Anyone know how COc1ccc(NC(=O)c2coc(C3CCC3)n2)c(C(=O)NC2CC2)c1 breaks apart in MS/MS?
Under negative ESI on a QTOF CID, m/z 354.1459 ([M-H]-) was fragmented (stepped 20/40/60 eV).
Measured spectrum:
> 30 %: 326.1187, 354.1458 [C19H20N3O4-]
5–30 %: 160.0290, 175.0520 [C9H7N2O2-], 216.0546, 228.0541, 311.1057 [C17H15N2O4-], 339.1229 [C18H17N3O4-]
≤ 5 %: 118.0300 [C7H4NO-], 144.0455 [C9H6NO-], 199.0516 [C11H7N2O2-], 201.0670 [C11H9N2O2-], 227.0466 [C12H7N2O3-], 227.0828 [C13H11N2O2-], 228.0786 [C12H10N3O2-], 231.0775 [C12H11N2O3-], 243.0771 [C13H11N2O3-], 256.0815, 283.0965, 336.1352 [C19H18N3O3-]
